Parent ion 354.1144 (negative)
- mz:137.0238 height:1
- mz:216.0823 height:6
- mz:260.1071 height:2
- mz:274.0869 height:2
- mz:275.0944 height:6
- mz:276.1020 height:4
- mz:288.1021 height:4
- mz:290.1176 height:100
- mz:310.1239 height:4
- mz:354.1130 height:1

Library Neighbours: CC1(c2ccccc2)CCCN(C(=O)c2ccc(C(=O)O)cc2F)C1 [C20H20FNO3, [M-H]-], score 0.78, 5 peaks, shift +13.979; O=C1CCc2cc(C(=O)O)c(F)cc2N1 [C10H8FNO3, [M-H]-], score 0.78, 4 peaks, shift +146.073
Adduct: [M-H]-
Neutral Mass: 355.1220
Formula: C20H18FNO4
Fragments: 290.1176 C19H16NO2-; 276.1020 C18H14NO2-; 275.0944 C18H13NO2-
Smiles: COc1cccc(-c2ccc(NC(=O)C3=C(C(=O)O)CCC3)c(F)c2)c1
Name: Vidofludimus
Instrument: Orbitrap ID-X
Collision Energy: NCE 30
